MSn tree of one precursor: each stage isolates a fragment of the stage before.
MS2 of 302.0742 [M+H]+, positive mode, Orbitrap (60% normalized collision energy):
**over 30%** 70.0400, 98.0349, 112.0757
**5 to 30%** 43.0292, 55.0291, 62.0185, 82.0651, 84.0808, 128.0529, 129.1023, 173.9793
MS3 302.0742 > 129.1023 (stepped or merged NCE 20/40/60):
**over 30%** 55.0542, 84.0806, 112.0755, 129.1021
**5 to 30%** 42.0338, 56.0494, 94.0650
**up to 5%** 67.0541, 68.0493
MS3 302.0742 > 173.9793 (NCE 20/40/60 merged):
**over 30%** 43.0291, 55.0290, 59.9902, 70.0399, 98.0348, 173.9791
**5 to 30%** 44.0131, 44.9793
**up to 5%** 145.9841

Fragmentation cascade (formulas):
C10H16N5O2S2+ -(C4H3N3OS2)-> C6H13N2O+
C10H16N5O2S2+ -(C6H12N2O)-> C4H4N3OS2+
- what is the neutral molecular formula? C10H15N5O2S2
- Output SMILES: NC(=O)C1CCN(C(=O)CSc2nnc(N)s2)CC1
